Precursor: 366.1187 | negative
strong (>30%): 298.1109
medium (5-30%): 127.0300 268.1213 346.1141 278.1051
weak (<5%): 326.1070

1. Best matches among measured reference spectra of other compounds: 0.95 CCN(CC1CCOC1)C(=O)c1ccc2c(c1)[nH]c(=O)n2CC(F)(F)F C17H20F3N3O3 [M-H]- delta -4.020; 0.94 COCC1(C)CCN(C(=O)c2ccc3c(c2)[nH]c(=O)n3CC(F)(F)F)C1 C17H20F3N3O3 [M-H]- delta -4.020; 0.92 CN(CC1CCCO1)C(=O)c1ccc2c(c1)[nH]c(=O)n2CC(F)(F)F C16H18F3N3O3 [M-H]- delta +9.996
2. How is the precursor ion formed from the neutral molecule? [M-H]-
3. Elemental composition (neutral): C16H16F3N5O2
4. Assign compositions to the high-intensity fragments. 346.1141 C16H14F2N5O2-, 326.1070 C16H13FN5O2-, 298.1109 C15H13FN5O-, 278.1051 C15H12N5O-, 127.0300 C8H3N2-
5. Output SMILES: CC(NC(=O)c1ccc2c(c1)[nH]c(=O)n2CC(F)(F)F)c1cnn(C)c1
6. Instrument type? Bruker timsTOF Pro 2
7. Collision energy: 40 eV
8. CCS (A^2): 190.7
